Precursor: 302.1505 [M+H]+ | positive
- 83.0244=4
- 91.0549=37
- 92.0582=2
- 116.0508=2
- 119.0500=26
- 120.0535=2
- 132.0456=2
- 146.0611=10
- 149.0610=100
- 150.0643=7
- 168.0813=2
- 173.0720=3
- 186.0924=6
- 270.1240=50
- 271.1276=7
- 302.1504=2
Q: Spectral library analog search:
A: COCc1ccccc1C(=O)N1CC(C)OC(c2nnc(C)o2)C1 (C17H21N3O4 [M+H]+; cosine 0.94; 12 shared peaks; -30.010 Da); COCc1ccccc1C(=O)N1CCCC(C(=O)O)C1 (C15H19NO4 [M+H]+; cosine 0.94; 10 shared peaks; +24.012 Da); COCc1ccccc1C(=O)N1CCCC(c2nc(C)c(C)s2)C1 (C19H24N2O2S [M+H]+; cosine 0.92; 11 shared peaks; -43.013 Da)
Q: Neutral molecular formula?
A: C16H19N3O3
Q: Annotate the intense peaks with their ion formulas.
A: 270.1240 C15H16N3O2+, 149.0610 C9H9O2+, 91.0549 C7H7+
Q: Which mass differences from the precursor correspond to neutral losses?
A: CH4O (methanol) to 270.1240
Q: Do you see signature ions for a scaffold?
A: 91.0549 = benzyl/tropylium
Q: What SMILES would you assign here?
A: COCc1ccccc1C(=O)N1CCC(c2nc(C)no2)C1
Q: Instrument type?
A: Bruker timsTOF Pro 2
Q: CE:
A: stepped 20/40/60 eV
Q: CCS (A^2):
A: 167.3
